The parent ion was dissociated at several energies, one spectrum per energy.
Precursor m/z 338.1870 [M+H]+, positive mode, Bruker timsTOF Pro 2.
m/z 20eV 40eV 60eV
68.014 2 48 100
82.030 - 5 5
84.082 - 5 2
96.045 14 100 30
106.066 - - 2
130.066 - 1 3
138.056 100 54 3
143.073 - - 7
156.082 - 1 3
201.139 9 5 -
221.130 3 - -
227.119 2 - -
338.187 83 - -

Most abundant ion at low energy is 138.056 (C7H8NO2+); at high energy it is 68.014 (C3H2NO+).
{"fragments": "138.056 C7H8NO2+, 96.045 C5H6NO+, 68.014 C3H2NO+", "formula": "C20H23N3O2", "smiles": "CCc1noc(C)c1C(=O)N1CCC(c2cc3ccccc3[nH]2)CC1"}
